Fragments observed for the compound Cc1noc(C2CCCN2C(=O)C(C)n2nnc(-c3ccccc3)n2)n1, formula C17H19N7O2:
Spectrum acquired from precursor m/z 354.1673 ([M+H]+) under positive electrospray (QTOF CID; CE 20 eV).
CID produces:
abundant [over 30%]: 83.024; 151.087; 152.083; 164.119; 180.077; 192.114; 223.120; 298.166; 326.162
less abundant [5 to 30%]: 104.050; 139.087; 145.077; 180.114; 205.109; 208.109; 242.129; 354.168
low abundance [up to 5%]: 70.065; 111.092; 123.092
CCS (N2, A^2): 183.5
